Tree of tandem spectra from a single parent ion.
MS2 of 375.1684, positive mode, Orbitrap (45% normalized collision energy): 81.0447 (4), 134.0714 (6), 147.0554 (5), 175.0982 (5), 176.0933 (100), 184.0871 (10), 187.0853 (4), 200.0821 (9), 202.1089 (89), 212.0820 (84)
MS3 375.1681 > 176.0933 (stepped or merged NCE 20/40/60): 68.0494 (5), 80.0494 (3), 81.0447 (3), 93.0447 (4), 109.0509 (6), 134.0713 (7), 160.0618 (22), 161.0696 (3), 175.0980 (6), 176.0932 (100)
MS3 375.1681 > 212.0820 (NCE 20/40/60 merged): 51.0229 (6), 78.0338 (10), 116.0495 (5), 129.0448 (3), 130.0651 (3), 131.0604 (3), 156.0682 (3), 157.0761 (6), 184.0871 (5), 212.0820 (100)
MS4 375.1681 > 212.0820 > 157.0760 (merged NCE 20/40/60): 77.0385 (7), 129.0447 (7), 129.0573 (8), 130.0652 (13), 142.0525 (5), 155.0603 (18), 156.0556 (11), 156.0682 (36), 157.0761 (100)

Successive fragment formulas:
C19H19N8O+ -(C11H9N3O)-> C8H10N5+
C19H19N8O+ -(C7H9N5)-> C12H10N3O+ -(C2HNO)-> C10H9N2+
- How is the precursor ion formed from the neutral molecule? [M+H]+
- Top-ranked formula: C19H18N8O
- Which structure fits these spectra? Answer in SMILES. Cc1nc2ncnn2c(N2CC(n3nc(-c4ccncc4)ccc3=O)C2)c1C
